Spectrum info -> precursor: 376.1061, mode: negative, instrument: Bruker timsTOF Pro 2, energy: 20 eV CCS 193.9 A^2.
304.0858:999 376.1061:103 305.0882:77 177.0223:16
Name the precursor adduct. [M-H]-
Neutral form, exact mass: 377.1142
Provide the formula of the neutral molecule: C18H20ClN3O4
Which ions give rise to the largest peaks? 304.0858 C15H15ClN3O2-
Proposed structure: O=C(O)CCN(C(=O)c1cc(-c2ccc(Cl)cc2)n[nH]1)C1CCOCC1
